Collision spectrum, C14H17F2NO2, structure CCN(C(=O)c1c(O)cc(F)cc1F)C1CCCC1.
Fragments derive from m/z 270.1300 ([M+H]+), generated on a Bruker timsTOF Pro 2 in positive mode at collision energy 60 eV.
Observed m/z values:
75.0045/9
101.0200/100
108.0248/11
129.0148/11
136.0194/11
156.0260/13
157.0099/99
